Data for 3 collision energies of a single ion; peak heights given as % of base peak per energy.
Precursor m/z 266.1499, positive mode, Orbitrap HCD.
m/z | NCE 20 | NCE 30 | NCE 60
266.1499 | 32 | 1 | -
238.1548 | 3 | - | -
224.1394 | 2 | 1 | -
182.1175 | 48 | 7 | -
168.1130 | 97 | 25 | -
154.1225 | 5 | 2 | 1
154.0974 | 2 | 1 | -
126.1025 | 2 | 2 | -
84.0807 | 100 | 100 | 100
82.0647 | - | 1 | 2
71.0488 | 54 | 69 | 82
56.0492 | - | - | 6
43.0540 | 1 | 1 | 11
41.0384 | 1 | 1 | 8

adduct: [M+H]+
formula: C13H19N3O3
smiles: Cc1nc(C2CCCCN2C(=O)C2CCCO2)no1
